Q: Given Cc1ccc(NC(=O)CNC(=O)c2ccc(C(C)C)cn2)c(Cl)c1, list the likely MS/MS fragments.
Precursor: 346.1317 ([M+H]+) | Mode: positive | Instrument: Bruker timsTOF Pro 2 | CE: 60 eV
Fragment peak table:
mz,intensity,formula
77.040,10,C6H5+
91.056,14,C7H7+
92.050,5,C6H6N+
93.071,29,C7H9+
103.055,5,C8H7+
120.082,100,C8H10N+
138.093,9,
148.077,5,C9H10NO+
CCS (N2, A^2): 266.3
